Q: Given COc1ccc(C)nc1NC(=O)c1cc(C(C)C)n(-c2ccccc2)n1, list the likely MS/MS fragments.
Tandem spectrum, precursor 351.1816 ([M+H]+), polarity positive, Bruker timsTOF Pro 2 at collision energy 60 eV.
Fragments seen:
strong (>30%): 77.039 116.050 143.062 155.061 169.076 213.103
medium (5-30%): 104.050 197.071
